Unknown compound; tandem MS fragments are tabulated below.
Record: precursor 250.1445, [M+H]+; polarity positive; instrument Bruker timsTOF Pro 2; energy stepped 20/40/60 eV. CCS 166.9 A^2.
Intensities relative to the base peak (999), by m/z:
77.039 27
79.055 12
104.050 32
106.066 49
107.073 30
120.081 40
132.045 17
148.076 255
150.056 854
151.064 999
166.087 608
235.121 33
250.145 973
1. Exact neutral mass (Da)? 249.1365
2. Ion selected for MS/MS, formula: C14H20NO3+
3. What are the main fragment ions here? 166.087 C9H12NO2+; 151.064 C8H9NO2+; 150.056 C8H8NO2+
4. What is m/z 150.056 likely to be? C8H8NO2+
5. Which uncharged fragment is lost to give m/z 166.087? C5H8O
6. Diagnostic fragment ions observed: 77.039 = phenyl
7. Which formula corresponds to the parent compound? C14H19NO3
8. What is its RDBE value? 6
9. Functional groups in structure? ester, aniline nitrogen, benzene ring
10. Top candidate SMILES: CN(C)c1cccc(C(=O)OCC2CCCO2)c1
11. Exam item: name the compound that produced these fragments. (oxolan-2-yl)methyl 3-(dimethylamino)benzoate
